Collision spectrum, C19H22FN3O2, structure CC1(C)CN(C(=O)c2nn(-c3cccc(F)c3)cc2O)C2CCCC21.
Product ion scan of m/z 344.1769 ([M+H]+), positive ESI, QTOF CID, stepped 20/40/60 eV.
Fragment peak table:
+++ [above 30% of base peak]: [205.042 [C10H6FN2O2+], 344.178 [C19H23FN3O2+]]
++ [5-30%]: [95.030 [C6H4F+], 122.041, 140.144 [C9H18N+], 234.068 [C11H9FN3O2+]]
+ [below 5%]: [150.036]
CCS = 183.1
